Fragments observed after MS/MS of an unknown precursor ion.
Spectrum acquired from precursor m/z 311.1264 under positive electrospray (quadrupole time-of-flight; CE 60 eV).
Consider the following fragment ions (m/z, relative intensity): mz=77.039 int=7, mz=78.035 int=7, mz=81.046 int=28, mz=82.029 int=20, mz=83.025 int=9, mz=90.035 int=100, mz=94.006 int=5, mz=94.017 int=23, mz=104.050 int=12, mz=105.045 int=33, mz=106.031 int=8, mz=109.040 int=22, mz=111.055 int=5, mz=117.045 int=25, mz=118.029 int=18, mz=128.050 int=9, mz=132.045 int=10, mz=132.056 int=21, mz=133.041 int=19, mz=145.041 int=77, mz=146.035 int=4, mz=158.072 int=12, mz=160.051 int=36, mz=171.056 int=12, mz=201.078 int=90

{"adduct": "[M+H]+", "formula": "C15H14N6O2", "smiles": "COc1ccc(C(=O)Nc2cccc(-c3n[nH]c(C)n3)c2)nn1"}
